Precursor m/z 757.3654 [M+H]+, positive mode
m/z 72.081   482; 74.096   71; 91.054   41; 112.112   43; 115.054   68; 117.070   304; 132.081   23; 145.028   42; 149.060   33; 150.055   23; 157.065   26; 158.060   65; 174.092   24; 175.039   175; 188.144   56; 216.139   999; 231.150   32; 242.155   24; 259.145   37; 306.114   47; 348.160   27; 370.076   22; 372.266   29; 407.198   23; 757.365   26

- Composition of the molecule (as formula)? C42H52N4O7S
- What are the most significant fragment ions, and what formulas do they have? 216.139 C14H18NO+, 175.039 C10H7O3+, 117.070 C9H9+, 74.096 C4H12N+, 72.081 C4H10N+
- Which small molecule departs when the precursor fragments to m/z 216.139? C28H35N3O6S
- Structure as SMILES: COc1ccc2cc(S(=O)(=O)NC(CC(=O)NC(Cc3ccc(CN4C(C)CCCC4C)cc3)C(=O)N(C)C(C)C)c3ccc4c(c3)OCO4)ccc2c1
- Which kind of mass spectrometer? Orbitrap ID-X
- CE: NCE 20/30/60 merged
